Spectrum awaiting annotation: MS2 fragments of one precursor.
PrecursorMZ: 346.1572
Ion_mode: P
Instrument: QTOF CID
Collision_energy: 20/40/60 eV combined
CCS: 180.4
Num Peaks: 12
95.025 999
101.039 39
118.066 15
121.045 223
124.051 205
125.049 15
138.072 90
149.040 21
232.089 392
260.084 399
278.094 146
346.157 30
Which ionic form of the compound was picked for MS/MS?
[M+H]+
Monoisotopic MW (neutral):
345.1489
Ion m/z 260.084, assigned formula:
C13H11FN3O2+
Fragment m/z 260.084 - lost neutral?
C5H10O
Which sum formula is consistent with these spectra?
C18H20FN3O3
What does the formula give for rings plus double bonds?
10
Notes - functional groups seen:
carboxylic acid; amide; benzene ring; pyrazole; aryl fluoride
Any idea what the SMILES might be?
O=C(NCC(C(=O)O)c1ccc(F)cc1)c1ccnn1C1CCCC1
